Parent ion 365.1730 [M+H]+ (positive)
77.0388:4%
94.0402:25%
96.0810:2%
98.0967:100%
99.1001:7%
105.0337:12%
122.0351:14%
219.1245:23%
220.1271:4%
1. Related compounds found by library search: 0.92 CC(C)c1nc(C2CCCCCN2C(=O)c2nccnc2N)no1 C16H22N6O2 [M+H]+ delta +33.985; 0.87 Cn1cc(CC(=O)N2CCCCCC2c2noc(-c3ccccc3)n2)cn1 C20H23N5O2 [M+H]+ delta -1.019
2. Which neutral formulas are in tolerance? C18H24F4O3 (-1.2 ppm), C19H20N6O2 (+2.6 ppm), C11H24N8O4S (+4.4 ppm); 75 CHNOPSFCl formulas within 10 ppm
3. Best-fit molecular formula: C19H20N6O2
4. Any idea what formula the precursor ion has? C19H21N6O2+
5. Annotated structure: Nc1nccnc1C(=O)N1CCCCCC1c1noc(-c2ccccc2)n1
6. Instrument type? Bruker timsTOF Pro 2
7. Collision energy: 40 eV
8. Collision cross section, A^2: 185.5
